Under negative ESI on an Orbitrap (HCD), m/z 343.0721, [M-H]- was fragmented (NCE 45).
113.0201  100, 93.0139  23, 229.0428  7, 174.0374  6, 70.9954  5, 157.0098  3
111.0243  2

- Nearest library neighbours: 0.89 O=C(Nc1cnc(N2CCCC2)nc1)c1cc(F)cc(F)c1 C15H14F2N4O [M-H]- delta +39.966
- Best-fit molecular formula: C18H14F2N2OS
- Inferred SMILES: Cc1csc(-c2ccc(CNC(=O)c3cc(F)cc(F)c3)cc2)n1
- State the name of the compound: 3,5-DIFLUORO-N-{[4-(4-METHYL-1,3-THIAZOL-2-YL)PHENYL]METHYL}BENZAMIDE
